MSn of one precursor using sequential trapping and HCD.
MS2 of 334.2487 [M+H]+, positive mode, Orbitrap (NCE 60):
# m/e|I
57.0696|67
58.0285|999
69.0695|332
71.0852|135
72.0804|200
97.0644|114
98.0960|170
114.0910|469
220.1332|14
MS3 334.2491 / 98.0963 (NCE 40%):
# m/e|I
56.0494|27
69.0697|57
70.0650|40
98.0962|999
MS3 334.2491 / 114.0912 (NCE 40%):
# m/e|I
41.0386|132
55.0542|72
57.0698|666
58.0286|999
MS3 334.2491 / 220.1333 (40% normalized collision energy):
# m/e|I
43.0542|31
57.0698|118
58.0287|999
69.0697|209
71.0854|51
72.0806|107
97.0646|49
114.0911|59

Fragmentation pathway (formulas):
C19H32N3O2+, minus C13H20N2O2 gives C6H12N+
C19H32N3O2+, minus C13H20N2O gives C6H12NO+
C19H32N3O2+, minus C6H14N2 gives C13H18NO2+
1. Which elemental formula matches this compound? C19H31N3O2
2. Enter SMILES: CC(C)(C)NC(=O)COc1ccc(CNCC2CCNCC2)cc1
